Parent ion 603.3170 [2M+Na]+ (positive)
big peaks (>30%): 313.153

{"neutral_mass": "290.1630", "formula": "C16H22N2O3", "fragments": "313.153 C16H22N2NaO3+", "instrument": "Bruker timsTOF Pro 2", "collision_energy": "20 eV", "ccs": "233.5"}
